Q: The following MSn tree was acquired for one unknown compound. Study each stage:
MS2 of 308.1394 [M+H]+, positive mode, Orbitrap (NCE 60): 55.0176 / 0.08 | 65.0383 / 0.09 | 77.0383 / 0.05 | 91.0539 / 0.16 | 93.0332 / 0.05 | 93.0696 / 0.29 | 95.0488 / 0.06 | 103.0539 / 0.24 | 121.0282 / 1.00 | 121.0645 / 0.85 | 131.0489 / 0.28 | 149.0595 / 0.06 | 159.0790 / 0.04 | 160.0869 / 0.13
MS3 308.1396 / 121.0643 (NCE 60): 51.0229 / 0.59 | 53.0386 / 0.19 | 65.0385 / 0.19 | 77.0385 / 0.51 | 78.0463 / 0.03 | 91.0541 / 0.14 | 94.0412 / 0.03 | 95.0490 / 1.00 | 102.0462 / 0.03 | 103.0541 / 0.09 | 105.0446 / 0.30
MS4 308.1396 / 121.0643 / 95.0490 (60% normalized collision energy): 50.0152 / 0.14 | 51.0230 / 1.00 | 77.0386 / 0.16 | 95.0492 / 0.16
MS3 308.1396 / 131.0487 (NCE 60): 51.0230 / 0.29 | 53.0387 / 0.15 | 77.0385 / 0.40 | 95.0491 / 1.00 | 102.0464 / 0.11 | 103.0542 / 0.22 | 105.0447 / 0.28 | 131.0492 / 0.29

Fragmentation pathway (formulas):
C18H18N3O2+, minus C10H9N3O gives C8H9O+, minus C2H2 gives C6H7O+
C18H18N3O2+, minus C9H11N3O gives C9H7O+
{"formula": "C18H17N3O2", "smiles": "CCOc1ccccc1C(=O)Nc1ccc(-c2ccn[nH]2)cc1"}
